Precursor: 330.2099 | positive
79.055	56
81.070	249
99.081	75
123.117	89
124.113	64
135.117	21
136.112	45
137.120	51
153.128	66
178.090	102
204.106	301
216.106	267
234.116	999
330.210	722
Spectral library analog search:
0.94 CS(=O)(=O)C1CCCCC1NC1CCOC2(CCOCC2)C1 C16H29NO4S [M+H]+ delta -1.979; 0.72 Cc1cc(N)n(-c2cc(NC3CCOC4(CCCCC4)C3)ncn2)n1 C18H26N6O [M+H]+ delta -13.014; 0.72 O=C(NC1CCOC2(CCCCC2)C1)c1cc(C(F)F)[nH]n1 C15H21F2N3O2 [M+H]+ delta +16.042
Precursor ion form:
[M+H]+
Formula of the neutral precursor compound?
C17H31NO3S
What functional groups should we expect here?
sulfone; secondary amine
Please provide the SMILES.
CS(=O)(=O)C1CCCCC1NC1CCOC2(CCCCC2)C1
MS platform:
Bruker timsTOF Pro 2
Energy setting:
20/40/60 eV combined
CCS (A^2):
177.6
